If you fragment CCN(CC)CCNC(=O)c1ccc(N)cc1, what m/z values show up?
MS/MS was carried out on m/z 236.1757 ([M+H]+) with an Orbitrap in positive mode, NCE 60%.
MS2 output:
65.038 4 C5H5+
92.049 18 C6H6N+
110.060 6 C6H8NO+
120.044 100 C7H6NO+
163.087 12 C9H11N2O+
